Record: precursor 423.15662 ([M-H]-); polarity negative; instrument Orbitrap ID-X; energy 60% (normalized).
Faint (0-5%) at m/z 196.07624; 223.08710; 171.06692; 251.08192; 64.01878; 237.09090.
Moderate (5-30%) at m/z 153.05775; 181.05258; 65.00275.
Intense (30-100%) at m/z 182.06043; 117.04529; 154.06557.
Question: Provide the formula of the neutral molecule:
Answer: C24H20N6O2
Question: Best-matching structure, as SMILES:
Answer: Cc1ccc(-c2cc(C(=O)NCc3nncn3-c3ccccc3)c3c(C)noc3n2)cc1
